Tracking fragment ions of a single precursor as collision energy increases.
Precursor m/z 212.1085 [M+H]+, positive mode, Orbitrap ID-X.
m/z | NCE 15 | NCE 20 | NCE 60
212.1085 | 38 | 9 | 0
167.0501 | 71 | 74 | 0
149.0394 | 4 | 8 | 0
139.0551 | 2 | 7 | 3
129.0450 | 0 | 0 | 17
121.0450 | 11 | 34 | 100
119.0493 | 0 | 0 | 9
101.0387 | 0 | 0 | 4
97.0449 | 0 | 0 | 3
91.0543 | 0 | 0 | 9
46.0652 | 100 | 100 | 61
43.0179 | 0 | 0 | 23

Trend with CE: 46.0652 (C2H8N+) dominant early, 121.0450 (C8H6F+) dominant late.
Q: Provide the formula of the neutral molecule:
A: C11H14FNO2
Q: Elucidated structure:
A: CN(C)C(C)(C(=O)O)c1ccc(F)cc1
Q: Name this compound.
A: 2-(dimethylamino)-2-(4-fluorophenyl)propanoic acid
